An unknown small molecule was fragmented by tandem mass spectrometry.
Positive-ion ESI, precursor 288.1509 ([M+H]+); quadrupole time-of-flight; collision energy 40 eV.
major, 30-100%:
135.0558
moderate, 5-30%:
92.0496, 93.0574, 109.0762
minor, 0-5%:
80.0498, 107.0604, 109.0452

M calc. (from [M+H]+): 288.1509 - 1.0073 = 287.1436 Da
Q: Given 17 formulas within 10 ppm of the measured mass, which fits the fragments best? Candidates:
C16H18FN3O +0.8 ppm, 100%
C13H19F2N3O2 -3.2 ppm, 100%
C9H15F2N9 +6.2 ppm, 100%
Explained-intensity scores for C16H18FN3O and C9H15F2N9 are indistinguishable; the molecular formula is C16H18FN3O (+0.8 ppm, RDBE 9).
The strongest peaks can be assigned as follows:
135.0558 C7H7N2O+, loss of C9H12FN
109.0762 C6H9N2+, loss of C10H10FNO
109.0452 C7H6F+, loss of C9H13N3O; fluorobenzyl
93.0574 C6H7N+, loss of C10H12FN2O
92.0496 C6H6N+, loss of C10H13FN2O
Putative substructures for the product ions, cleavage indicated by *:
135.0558 *C(=O)NCc1cccnc1
109.0762 *NCc1cccnc1
109.0452 *Cc1cccc(F)c1
93.0574 *Cc1cccnc1
The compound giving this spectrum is 3-[3-(3-fluorophenyl)propyl]-1-[(pyridin-3-yl)methyl]urea, C16H18FN3O, SMILES O=C(NCCCc1cccc(F)c1)NCc1cccnc1.
